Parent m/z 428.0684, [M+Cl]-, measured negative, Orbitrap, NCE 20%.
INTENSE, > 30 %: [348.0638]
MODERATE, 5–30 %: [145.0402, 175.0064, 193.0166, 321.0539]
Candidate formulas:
C20H16ClN5O2 (-0.6 ppm), C17H19N3O6S (-1.2 ppm), C17H25ClFNO2S2 (-2.4 ppm), C17H22ClF2NO3S (+3.3 ppm); 74 CHNOPSFCl formulas within 5 ppm
Candidate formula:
C20H16ClN5O2
Top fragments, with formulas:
321.0539 C17H10ClN4O-; 175.0064 C9H4ClN2-; 145.0402 C8H5N2O-
Degree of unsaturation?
15
Anyone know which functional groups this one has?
alcohol; aniline nitrogen; nitrile; benzene ring; aryl chloride
Candidate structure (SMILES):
Cc1c(NC(c2nnc(-c3ccc(C#N)cc3)o2)C(C)O)ccc(C#N)c1Cl
